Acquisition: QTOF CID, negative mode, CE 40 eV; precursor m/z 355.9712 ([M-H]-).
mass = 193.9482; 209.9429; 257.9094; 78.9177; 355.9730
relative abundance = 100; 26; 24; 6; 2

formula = C12H12BrN3O3S
groups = sulfonamide, pyridine, morpholine, aryl bromide
smiles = O=S(=O)(c1c[nH]c2ncc(Br)cc12)N1CCOC2CC21
